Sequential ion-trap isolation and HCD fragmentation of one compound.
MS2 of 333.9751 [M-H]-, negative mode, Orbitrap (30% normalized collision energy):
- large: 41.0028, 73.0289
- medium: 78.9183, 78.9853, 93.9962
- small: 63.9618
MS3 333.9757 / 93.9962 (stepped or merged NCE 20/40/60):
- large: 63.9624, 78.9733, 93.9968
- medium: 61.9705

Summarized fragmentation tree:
C11H13BrNO4S-, minus C10H9BrO2 gives CH4NO2S-
So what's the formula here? C11H14BrNO4S. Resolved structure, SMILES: C(C(=O)OC)C(NS(C)(=O)=O)c1ccc(Br)cc1.
